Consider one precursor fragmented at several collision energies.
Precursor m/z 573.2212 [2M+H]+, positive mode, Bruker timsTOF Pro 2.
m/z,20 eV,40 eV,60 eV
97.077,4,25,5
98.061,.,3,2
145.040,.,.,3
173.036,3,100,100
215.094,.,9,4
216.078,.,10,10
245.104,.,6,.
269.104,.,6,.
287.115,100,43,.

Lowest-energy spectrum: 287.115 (C14H15N4O3+) on top. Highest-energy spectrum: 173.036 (C9H5N2O2+) on top.
{"formula": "C14H14N4O3", "smiles": "O=C1CCN(C(=O)c2ccc(-c3ncon3)cc2)CCN1", "name": "1-[4-(1,2,4-oxadiazol-3-yl)benzoyl]-1,4-diazepan-5-one"}
